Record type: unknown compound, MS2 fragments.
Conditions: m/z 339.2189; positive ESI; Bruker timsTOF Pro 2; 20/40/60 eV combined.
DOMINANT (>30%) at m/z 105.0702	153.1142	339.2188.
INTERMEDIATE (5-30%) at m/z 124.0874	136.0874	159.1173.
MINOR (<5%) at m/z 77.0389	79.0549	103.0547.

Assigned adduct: [M+H]+. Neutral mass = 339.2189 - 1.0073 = 338.2116 Da.
Accurate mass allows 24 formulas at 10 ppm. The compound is C20H26N4O (+2.8 ppm, 10 rings plus double bonds).
My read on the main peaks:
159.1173 C12H15+, loss of C8H12N4O
153.1142 C7H13N4+, loss of C13H14O
136.0874 C7H10N3+, loss of C13H17NO
124.0874 C6H10N3+, loss of C14H17NO
105.0702 C8H9+, loss of C12H18N4O
Conclusion: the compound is Cc1cccc(C2(C(=O)NCc3nnc4n3CCCC4)CCCC2)c1, formula C20H26N4O.
Closely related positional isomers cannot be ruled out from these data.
